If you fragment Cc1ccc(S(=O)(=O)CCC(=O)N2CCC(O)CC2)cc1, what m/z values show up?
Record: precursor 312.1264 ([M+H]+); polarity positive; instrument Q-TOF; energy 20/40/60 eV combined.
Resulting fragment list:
Mz=139.022 rel_int=100
Mz=312.127 rel_int=39
Mz=84.081 rel_int=38
Mz=294.116 rel_int=30
Mz=156.102 rel_int=26
Mz=138.092 rel_int=19
Mz=102.092 rel_int=19
Mz=211.043 rel_int=18
Mz=111.027 rel_int=12
Mz=91.055 rel_int=11
Mz=77.039 rel_int=7
Mz=205.134 rel_int=5
Mz=67.055 rel_int=3
Mz=105.034 rel_int=2
Collision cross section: 174.6
